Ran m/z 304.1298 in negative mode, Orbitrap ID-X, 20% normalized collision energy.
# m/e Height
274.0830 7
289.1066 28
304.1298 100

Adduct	[M-H]-
Formula	C15H19N3O4
Fragments	289.1066 C14H15N3O4-; 274.0830 C13H12N3O4-
Neutral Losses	CH3 (a methyl radical) to 289.1066
Groups	amide; methoxy; benzene ring; pyrazole
Smiles	COc1cc(C(=O)Nc2cc(C)nn2C)cc(OC)c1OC
